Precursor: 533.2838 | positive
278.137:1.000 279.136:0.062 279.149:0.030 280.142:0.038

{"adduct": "[2M+Na]+", "neutral_mass": "255.1471", "formula": "C13H21NO4", "precursor_ion": "C26H42N2NaO8+", "rdbe": "4", "groups": "carboxylic acid; amide", "smiles": "O=C(CC1CCCO1)NC1CCC(C(=O)O)CC1", "instrument": "Bruker timsTOF Pro 2", "collision_energy": "40 eV", "ccs": "236.6"}
